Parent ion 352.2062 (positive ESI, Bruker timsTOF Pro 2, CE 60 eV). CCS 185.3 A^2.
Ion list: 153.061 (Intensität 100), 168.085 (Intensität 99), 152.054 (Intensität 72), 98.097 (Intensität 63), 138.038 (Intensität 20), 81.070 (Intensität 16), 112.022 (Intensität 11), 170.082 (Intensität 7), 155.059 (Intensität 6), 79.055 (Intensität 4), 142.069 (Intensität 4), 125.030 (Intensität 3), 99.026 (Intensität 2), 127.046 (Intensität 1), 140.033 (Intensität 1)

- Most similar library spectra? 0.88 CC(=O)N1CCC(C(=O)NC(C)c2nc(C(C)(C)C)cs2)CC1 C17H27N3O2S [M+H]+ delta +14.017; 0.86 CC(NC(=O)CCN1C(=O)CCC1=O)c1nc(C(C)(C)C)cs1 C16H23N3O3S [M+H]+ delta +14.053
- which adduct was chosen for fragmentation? [M+H]+
- Molecule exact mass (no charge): 351.1980
- Possible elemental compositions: C15H27F6NO (-2.2 ppm), C18H29N3O2S (+2.5 ppm), C14H29N3O7 (-4.6 ppm), C15H25N7O3 (-8.4 ppm), C16H28F3N3S (+9.5 ppm); 31 CHNOPSFCl formulas within 10 ppm
- Empirical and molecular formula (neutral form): C18H29N3O2S
- Formula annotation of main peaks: 168.085 C9H14NS+, 153.061 C8H11NS+, 152.054 C8H10NS+, 138.038 C7H8NS+, 98.097 C6H12N+
- Give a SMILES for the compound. CC(=O)NC(CC1CCC1)C(=O)NC(C)c1nc(C(C)(C)C)cs1
